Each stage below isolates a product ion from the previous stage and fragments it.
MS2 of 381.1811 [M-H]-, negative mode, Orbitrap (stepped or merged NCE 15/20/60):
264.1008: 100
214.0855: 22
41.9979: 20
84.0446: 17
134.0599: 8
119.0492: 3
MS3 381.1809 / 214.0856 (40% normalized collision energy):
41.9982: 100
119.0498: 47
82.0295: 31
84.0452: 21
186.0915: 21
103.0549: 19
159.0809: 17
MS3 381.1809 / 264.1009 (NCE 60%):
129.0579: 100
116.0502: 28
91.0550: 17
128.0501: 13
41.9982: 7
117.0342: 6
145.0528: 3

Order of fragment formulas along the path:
C22H25N2O4-, minus C9H13NO2 gives C13H12NO2-
Empirical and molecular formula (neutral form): C22H26N2O4. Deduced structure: COC(=O)CCCNC(=O)C(Cc1ccccc1)NC(=O)c1ccc(C)cc1.
